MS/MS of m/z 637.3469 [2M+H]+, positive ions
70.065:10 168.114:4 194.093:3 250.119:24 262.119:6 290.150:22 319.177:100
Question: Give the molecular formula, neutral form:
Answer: C16H22N4O3
Question: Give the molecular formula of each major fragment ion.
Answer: 319.177 C16H23N4O3+; 290.150 C15H20N3O3+; 262.119 C13H16N3O3+; 250.119 C12H16N3O3+; 70.065 C4H8N+
Question: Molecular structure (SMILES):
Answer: Cc1noc(C2CCN(C(=O)C3CC(=O)N(C4CC4)C3)CC2)n1
Question: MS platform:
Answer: Bruker timsTOF Pro 2
Question: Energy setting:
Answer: stepped 20/40/60 eV
Question: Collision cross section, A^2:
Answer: 247.9
